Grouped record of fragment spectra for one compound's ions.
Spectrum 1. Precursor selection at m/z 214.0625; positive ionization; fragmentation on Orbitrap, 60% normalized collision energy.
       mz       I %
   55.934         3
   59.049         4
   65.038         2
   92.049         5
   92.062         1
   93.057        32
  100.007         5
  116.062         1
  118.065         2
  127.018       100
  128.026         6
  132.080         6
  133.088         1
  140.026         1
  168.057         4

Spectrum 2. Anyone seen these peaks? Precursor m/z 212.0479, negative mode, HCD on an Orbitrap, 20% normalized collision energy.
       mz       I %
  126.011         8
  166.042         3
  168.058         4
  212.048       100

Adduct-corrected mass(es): 213.0552 from 214.0625 as [M+H]+; 213.0552 from 212.0479 as [M-H]-.
FORMULA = C10H12ClNO2
FRAGMENTS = from the [M-H]- precursor, 168.058 C9H11ClN-; 126.011 C6H5ClN-
SMILES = CC(C)(Nc1ccc(Cl)cc1)C(=O)O
